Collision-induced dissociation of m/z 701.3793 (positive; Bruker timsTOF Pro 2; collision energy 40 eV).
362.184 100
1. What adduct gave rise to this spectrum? [2M+Na]+
2. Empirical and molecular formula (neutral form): C20H25N3O2
